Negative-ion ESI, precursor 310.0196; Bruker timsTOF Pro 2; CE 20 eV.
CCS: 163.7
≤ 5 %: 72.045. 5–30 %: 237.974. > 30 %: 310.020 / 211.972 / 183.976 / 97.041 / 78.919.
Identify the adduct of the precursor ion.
[M-H]-
From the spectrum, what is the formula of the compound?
C12H14BrN3O2
Structure, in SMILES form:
CCc1nnc(CNc2cc(Br)ccc2CO)o1
